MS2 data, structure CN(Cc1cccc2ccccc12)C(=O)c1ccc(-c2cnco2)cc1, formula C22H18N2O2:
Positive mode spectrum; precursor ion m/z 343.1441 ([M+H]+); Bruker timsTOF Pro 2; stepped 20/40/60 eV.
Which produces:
141.070 [1000], 115.055 [138], 172.040 [119], 343.144 [23]
CCS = 184.9
